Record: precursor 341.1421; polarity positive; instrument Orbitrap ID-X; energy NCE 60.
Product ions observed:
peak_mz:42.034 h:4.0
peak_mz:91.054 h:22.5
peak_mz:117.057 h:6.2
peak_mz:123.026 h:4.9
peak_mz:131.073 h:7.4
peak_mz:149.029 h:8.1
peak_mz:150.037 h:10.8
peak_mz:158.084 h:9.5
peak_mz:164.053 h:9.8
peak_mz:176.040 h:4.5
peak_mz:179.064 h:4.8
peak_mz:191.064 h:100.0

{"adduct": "[M+H]+", "formula": "C18H20N4OS", "smiles": "Cn1cc(-c2ccc(CCNC(=O)NCc3ccccc3)s2)cn1"}
